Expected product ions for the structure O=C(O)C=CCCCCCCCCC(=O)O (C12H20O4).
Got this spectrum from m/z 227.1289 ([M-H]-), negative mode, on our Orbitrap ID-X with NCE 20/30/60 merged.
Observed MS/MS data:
INTENSE [> 30 %]: m/z 183.139 [C11H19O2-]
MODERATE [5–30 %]: m/z 165.128 [C11H17O-] 227.128 [C12H19O4-]
